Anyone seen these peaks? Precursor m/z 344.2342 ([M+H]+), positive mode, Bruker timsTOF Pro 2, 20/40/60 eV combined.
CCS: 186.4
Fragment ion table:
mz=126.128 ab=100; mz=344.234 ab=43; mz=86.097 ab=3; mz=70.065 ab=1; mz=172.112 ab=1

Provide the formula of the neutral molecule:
C20H29N3O2
SMILES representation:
CC(C)(C(=O)Nc1cccc(C2CCCC(=O)N2)c1)N1CCCCC1
Exam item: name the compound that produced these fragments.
2-methyl-N-[3-(6-oxopiperidin-2-yl)phenyl]-2-(piperidin-1-yl)propanamide
